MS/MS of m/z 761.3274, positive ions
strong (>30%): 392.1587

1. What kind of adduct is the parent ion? [2M+Na]+
2. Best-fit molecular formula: C20H23N3O4
3. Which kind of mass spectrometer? Bruker timsTOF Pro 2
4. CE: 40 eV
5. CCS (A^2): 268.5
